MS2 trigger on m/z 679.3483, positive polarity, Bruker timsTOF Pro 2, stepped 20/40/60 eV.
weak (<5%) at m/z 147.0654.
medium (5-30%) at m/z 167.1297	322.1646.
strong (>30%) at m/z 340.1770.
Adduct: [2M+H]+
Formula: C18H21N5O2
Fragments: 340.1770 C18H22N5O2+; 322.1646 C18H20N5O+; 167.1297 C8H15N4+
Rdbe: 11
Groups: amide; lactam; benzene ring
Smiles: C(=O)(NCc1nnc2n1CCCCC2)C1CC(=O)Nc2ccccc21
Name: 2-oxo-N-({5H,6H,7H,8H,9H-[1,2,4]triazolo[4,3-a]azepin-3-yl}methyl)-1,2,3,4-tetrahydroquinoline-4-carboxamide
